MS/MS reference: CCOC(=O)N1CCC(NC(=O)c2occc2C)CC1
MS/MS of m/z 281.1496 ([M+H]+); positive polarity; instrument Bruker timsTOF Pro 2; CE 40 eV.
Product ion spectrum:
(84.0814 29) (109.0290 100) (112.1126 3) (126.0555 8) (128.0711 10)
